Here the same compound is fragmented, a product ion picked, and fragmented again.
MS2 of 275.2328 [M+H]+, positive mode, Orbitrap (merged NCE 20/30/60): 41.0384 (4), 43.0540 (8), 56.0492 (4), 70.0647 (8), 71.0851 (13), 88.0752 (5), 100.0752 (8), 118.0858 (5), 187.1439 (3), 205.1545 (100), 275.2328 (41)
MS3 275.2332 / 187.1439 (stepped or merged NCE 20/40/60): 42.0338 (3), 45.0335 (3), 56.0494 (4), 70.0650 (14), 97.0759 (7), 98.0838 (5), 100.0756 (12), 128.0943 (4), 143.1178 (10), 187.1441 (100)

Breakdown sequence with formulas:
C14H31N2O3+, minus C5H12O gives C9H19N2O2+
{"formula": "C14H30N2O3", "smiles": "CCC(C)(C)OCC(O)CN1CCN(CCO)CC1"}
